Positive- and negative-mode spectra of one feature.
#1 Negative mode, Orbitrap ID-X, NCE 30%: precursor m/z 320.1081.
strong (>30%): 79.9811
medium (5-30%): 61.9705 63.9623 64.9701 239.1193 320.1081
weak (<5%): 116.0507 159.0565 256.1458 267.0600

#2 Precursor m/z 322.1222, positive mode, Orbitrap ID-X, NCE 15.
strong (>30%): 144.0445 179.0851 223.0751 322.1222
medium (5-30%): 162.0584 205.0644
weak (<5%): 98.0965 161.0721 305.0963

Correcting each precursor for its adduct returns 321.1154 from 320.1081 as [M-H]-; 321.1149 from 322.1222 as [M+H]+.
1. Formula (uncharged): C15H19N3O3S
2. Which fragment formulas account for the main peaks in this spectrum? from the [M-H]- precursor, 239.1193 C15H15N2O-; 79.9811 H2NO2S-; 64.9701 HO2S-; 63.9623 O2S-; 61.9705 NOS-
3. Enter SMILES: O=S(N)(=O)CC1CCCN(C(=O)c2cc3ccccc3[nH]2)C1
